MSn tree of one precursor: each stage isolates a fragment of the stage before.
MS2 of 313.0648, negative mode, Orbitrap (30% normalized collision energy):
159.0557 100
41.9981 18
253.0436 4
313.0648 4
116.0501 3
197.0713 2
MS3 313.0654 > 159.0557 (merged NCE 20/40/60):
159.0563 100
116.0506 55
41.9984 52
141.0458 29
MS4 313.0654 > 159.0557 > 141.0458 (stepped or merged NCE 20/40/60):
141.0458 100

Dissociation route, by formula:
C16H13N2O3S- -(C7H6O2S)-> C9H7N2O- -(H2O)-> C9H5N2-
adduct: [M-H]-
formula: C16H14N2O3S
name: 3-[(1H-indol-6-yl)formamido]-3-(thiophen-2-yl)propanoic acid
smiles: O=C(O)CC(NC(=O)c1ccc2cc[nH]c2c1)c1cccs1
